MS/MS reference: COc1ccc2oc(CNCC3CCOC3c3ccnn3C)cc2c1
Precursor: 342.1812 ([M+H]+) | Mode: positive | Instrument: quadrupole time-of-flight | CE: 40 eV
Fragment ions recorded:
BEGIN PEAKS
118.042|5.2
137.072|7.3
146.037|7.7
151.087|6.8
153.103|3.2
161.060|100.0
END PEAKS
CCS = 173.4
